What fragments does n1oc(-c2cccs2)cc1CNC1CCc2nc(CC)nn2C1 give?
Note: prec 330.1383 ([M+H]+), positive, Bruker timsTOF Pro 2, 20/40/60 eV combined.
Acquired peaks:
- over 30%: 330.139 [C16H20N5OS+]	150.103 [C8H12N3+]
- 5 to 30%: 179.129 [C9H15N4+]	138.103 [C7H12N3+]	136.087 [C7H10N3+]	124.087 [C6H10N3+]	110.990	97.011
- up to 5%: 148.087 [C8H10N3+]	109.011
